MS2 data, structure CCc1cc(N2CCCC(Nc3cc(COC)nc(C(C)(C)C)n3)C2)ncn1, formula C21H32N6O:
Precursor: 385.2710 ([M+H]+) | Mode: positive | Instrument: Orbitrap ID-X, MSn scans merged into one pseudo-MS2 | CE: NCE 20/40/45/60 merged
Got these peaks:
53.0386 (30); 56.0495 (11); 80.0494 (16);
107.0603 (6); 136.0869 (54); 146.0712 (5);
147.0790 (8); 148.0869 (3); 154.1226 (11);
162.1025 (81); 175.1106 (5); 190.1339 (100);
196.1444 (7); 216.1496 (8); 262.1914 (22);
385.2706 (30)
